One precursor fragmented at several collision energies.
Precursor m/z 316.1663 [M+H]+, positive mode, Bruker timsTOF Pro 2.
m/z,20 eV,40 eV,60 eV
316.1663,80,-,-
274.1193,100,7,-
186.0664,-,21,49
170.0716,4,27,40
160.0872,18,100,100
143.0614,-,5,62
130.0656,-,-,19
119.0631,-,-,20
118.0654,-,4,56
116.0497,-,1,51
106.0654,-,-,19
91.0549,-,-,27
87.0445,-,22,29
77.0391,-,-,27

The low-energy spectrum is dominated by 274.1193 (C14H16N3O3+), the high-energy spectrum by 160.0872 (C9H10N3+).
{"formula": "C17H21N3O3", "smiles": "CC(C)n1nc(-c2ccccc2)cc1NC(=O)C1COCCO1", "name": "N-[3-phenyl-1-(propan-2-yl)-1H-pyrazol-5-yl]-1,4-dioxane-2-carboxamide"}
